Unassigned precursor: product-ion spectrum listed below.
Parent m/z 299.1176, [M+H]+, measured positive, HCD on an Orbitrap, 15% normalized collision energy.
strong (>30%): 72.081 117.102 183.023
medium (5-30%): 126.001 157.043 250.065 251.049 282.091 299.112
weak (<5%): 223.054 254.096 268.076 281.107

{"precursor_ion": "C12H19N4O3S+", "diagnostic_ions": "72.081 = valine immonium", "formula": "C12H18N4O3S", "rdbe": "6", "groups": "amide; urea; thiophene", "smiles": "CNC(=O)c1ccsc1NC(=O)NC(C(N)=O)C(C)C"}
